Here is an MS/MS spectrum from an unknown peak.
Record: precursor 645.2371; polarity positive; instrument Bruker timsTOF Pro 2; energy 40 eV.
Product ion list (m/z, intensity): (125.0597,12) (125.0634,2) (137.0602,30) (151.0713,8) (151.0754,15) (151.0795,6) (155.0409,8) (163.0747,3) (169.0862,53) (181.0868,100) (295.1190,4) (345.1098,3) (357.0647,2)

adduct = [2M+H]+
formula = C13H17F3N2O4
groups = alcohol, methoxy, urea, benzene ring, trifluoromethyl
smiles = COc1cc(CNC(=O)NCC(F)(F)F)ccc1OCCO
